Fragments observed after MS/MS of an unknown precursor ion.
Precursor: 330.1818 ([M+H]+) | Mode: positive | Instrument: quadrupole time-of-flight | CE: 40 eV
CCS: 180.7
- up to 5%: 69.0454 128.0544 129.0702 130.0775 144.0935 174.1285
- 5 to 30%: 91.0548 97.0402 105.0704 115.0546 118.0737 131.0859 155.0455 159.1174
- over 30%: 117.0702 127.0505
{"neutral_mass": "329.1739", "fragments": "131.0859 C10H11+, 127.0505 C5H7N2O2+, 117.0702 C9H9+, 97.0402 C4H5N2O+, 91.0548 C7H7+", "diagnostic_ions": "91.0548 = benzyl/tropylium", "formula": "C18H23N3O3", "groups": "amide; benzene ring; pyrrolidine", "smiles": "Cc1noc(COCC(=O)N2C(C)CC(c3ccccc3)C2C)n1"}
